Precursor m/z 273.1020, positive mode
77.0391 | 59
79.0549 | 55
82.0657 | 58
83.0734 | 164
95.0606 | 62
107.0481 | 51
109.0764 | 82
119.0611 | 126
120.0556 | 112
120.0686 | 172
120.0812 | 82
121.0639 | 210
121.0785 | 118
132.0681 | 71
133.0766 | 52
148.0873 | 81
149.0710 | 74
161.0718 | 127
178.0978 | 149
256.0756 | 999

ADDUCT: [M+H]+
CANDIDATE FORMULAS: C10H16N4O3S (+1.5 ppm), C13H12F4N2 (+3.9 ppm), C9H21ClN2O3S (-5.2 ppm), C17H17ClO (-7.6 ppm), C10H13FN4O4 (+9.7 ppm); 31 CHNOPSFCl formulas within 10 ppm
FORMULA: C10H16N4O3S
PRECURSOR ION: C10H17N4O3S+
FRAGMENTS: 256.0756 C10H14N3O3S+, 178.0978 C9H12N3O+, 161.0718 C9H9N2O+, 120.0812 C8H10N+, 120.0686 C7H8N2+, 120.0556 C6H6N3+, 119.0611 C7H7N2+, 83.0734 C5H9N+
NEUTRAL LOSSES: H3N (ammonia) to 256.0756
GROUPS: amide, sulfonamide, piperidine, pyrazole
SMILES: C1CC(c2cc(C(N)=O)[nH]n2)CN(S(C)(=O)=O)C1
INSTRUMENT: Bruker timsTOF Pro 2
COLLISION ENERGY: 40 eV
CCS: 159.3
